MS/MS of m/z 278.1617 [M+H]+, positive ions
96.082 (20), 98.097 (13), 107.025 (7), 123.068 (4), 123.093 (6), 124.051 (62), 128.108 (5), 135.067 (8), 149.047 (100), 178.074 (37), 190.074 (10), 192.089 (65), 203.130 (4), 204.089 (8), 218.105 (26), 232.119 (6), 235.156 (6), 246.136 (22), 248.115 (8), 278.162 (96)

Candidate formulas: C13H19N5O2 (+2.0 ppm), C10H20FN5O3 (-2.1 ppm), C13H27NOS2 (+3.7 ppm); 8 CHNOPSFCl formulas within 10 ppm. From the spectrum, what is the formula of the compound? C13H19N5O2. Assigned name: 6-[3-(methoxymethyl)piperidin-1-yl]-1-methyl-1H,4H,5H-pyrazolo[3,4-d]pyrimidin-4-one. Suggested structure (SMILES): COCC1CCCN(c2nc3c(cnn3C)c(=O)[nH]2)C1. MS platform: Bruker timsTOF Pro 2. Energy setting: 40 eV. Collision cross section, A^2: 163.8.
